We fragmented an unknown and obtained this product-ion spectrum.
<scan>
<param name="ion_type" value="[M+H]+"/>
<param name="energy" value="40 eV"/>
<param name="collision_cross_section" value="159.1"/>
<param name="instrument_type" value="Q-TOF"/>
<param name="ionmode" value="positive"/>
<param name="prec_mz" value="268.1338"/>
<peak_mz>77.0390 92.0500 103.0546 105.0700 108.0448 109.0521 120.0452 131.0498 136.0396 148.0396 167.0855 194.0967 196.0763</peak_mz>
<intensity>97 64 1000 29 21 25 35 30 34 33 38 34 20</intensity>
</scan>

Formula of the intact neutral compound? C17H17NO2
Q: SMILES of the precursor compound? c1ccc2c(c1)C(C(=O)Nc1ccccc1OCC)C2
